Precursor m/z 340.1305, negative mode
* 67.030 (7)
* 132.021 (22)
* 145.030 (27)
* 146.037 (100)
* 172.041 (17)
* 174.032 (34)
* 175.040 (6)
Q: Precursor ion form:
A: [M-H]-
Q: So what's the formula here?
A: C18H19N3O4
Q: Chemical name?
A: N-[3-(1H-imidazol-1-yl)propyl]-2-(7-methoxy-2-oxo-2H-chromen-4-yl)acetamide
Q: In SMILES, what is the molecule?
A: COc1ccc2c(CC(=O)NCCCn3ccnc3)cc(=O)oc2c1
Q: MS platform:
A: Bruker timsTOF Pro 2
Q: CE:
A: 60 eV
Q: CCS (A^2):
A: 189.6
